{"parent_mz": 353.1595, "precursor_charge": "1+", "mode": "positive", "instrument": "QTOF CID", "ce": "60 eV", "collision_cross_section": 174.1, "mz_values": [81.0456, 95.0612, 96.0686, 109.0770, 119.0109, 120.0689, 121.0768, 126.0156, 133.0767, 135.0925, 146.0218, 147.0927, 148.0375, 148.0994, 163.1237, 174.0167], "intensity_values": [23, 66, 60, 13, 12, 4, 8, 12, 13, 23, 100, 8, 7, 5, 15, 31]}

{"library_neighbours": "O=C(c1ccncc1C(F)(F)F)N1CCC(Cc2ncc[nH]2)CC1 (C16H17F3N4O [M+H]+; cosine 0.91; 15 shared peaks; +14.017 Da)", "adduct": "[M+H]+", "neutral_mass": "352.1511", "formula": "C17H19F3N4O", "rdbe": "9", "groups": "amide; pyridine; piperidine; imidazole; trifluoromethyl", "smiles": "Cn1ccnc1CC1CCN(C(=O)c2ccncc2C(F)(F)F)CC1"}
